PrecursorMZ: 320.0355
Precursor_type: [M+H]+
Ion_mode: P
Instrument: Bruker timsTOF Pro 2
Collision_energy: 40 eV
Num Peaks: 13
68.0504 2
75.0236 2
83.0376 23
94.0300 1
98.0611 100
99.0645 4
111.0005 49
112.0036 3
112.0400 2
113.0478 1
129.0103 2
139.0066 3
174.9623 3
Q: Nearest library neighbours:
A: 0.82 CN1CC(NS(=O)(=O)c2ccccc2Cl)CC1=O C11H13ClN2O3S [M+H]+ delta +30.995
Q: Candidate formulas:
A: C12H14ClNO5S (+0.3 ppm), C11H12ClFN3O3P (-2.1 ppm), C6H9F4N7S2 (-4.6 ppm), C9H11FN5O3PS (-6.9 ppm), C11H9N7OS2 (-8.7 ppm); 80 CHNOPSFCl formulas within 10 ppm
Q: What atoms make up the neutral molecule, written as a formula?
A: C12H14ClNO5S
Q: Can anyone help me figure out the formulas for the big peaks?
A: 111.0005 C6H4Cl+, 98.0611 C5H8NO+, 83.0376 C4H5NO+
Q: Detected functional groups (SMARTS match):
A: carboxylic acid; methoxy; sulfonamide; benzene ring; pyrrolidine; aryl chloride
Q: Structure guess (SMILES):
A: COC1(C(=O)O)CCN(S(=O)(=O)c2cccc(Cl)c2)C1
Q: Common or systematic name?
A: 1-(3-chlorobenzenesulfonyl)-3-methoxypyrrolidine-3-carboxylic acid
